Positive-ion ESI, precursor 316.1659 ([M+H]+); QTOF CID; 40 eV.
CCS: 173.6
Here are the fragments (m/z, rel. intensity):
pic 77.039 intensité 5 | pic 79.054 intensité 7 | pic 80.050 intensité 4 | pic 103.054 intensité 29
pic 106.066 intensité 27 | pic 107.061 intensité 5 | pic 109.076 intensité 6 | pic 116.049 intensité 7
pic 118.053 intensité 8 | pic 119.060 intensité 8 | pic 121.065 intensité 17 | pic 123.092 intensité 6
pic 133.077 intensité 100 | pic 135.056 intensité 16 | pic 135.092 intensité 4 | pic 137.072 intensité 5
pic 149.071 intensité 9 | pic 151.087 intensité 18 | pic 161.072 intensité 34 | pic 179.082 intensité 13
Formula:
C17H21N3O3
SMILES:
O=C(NC(CO)c1ccccc1)c1c[nH]nc1C1CCOCC1
